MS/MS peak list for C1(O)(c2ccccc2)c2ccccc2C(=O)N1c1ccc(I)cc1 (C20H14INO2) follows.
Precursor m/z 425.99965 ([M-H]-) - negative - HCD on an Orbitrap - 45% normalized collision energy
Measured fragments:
44.99758 = 342 / 126.90396 = 999 / 171.08015 = 32 / 179.04892 = 21 / 180.05662 = 190 / 181.06442 = 191
